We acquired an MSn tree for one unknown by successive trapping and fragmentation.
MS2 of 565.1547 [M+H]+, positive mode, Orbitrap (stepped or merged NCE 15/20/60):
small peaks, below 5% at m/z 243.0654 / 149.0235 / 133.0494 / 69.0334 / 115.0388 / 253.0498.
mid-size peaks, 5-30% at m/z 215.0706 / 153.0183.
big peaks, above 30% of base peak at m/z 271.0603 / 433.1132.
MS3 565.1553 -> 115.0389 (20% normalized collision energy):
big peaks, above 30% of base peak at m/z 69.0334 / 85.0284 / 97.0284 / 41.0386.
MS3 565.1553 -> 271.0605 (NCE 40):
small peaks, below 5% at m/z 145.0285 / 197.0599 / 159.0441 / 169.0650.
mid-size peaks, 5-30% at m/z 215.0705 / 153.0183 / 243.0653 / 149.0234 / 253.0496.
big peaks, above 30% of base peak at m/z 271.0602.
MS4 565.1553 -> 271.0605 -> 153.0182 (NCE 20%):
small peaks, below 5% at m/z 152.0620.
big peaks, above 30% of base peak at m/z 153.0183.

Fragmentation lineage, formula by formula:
C26H29O14+ -(C21H22O11)-> C5H7O3+
C26H29O14+ -(C11H18O9)-> C15H11O5+ -(C8H6O)-> C7H5O4+
What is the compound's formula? C26H28O14. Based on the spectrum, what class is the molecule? Phenylpropanoids and polyketides > Isoflavonoids > Isoflavonoid O-glycosides. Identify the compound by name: Ambocin. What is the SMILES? O=c1c(-c2ccc(O)cc2)coc2cc(OC3OC(COC4OCC(O)(CO)C4O)C(O)C(O)C3O)cc(O)c12.
